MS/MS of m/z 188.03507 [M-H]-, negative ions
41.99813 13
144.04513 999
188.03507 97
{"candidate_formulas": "C8H9F2NS (-0.2 ppm), C10H7NO3 (-1.3 ppm), C5H8ClN5O (+3.2 ppm)", "formula": "C10H7NO3", "fragments": "144.04513 C9H6NO-", "class": "Organoheterocyclic compounds > Isoquinolines and derivatives", "smiles": "O=C(O)c1c[nH]c(=O)c2ccccc12", "instrument": "Orbitrap ID-X", "collision_energy": "NCE 20"}
